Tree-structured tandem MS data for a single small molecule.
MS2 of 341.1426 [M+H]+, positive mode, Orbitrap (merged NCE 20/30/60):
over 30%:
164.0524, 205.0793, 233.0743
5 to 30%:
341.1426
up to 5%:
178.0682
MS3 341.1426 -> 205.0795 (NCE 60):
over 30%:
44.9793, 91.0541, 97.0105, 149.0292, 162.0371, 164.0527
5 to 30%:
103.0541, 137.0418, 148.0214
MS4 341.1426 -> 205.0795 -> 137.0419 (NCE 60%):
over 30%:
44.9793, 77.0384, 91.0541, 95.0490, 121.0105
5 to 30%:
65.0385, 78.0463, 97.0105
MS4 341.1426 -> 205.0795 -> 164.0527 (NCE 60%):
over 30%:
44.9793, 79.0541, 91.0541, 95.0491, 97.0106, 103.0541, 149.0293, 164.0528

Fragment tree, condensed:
C18H21N4OS+ -(C7H8N2O)-> C11H13N2S+ -(C2H3N)-> C9H10NS+
formula: C18H20N4OS
smiles: Cc1ccc(C)c2sc(N(C)CC(=O)NCc3cccnc3)nc12
